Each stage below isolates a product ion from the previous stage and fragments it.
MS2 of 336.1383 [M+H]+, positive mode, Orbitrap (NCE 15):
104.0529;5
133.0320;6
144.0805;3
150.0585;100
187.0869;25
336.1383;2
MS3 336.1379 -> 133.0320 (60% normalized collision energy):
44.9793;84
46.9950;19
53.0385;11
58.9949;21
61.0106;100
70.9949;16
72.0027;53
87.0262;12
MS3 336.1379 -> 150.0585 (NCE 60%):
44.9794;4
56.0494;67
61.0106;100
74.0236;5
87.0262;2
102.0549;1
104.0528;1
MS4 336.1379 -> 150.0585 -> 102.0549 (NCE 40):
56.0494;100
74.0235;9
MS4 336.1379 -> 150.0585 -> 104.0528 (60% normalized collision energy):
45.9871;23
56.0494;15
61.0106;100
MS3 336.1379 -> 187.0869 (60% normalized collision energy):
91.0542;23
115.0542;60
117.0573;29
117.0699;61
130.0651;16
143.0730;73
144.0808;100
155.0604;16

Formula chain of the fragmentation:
C16H22N3O3S+ -(C11H13N3O)-> C5H9O2S+
C16H22N3O3S+ -(C11H10N2O)-> C5H12NO2S+ -(CH4S)-> C4H8NO2+
C16H22N3O3S+ -(C11H10N2O)-> C5H12NO2S+ -(CH2O2)-> C4H10NS+
C16H22N3O3S+ -(C5H11NO2S)-> C11H11N2O+
Question: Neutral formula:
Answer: C16H21N3O3S
Question: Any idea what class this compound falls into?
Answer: Carboxylic acids and derivatives
Question: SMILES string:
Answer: CSCCC(NC(=O)NCCc1c[nH]c2ccccc12)C(=O)O
